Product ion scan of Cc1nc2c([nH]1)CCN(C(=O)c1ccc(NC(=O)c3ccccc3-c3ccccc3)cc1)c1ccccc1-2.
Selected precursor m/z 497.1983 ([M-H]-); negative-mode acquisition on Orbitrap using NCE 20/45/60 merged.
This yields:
+++, over 30%: 198.1028 [C12H12N3-]; 343.1190 [C20H15N4O2-]; 497.1968 [C32H25N4O2-]. ++, 5 to 30%: 182.0717 [C11H8N3-]; 224.0821 [C13H10N3O-]; 196.0873 [C12H10N3-]; 317.1396 [C19H17N4O-]; 171.0921 [C11H11N2-]; 116.0503 [C8H6N-]; 157.0765 [C10H9N2-]. +, up to 5%: 92.0503 [C6H6N-]; 271.0994; 122.0243; 181.0765 [C12H9N2-]; 173.0349 [C9H5N2O2-]; 272.1070 [C19H14NO-].
